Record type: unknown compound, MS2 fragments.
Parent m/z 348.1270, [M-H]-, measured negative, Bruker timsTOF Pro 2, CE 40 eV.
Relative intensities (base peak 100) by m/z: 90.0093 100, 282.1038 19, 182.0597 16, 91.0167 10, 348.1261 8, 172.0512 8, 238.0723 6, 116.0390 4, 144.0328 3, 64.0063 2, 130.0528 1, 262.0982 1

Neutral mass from [M-H]-: 348.1270 + 1.0073 = 349.1343 Da.
formula_candidates=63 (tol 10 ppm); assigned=C19H16FN5O; error=+1.1 ppm; rdbe=14
What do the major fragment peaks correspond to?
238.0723 C12H8N5O-, loss of C7H7F
90.0093 C4N3-, loss of C15H15FN2O
With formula C19H16FN5O, the structure that explains the spectrum is CN(Cc1ccccc1F)C(=O)c1ccc(-n2ncc(C#N)c2N)cc1.
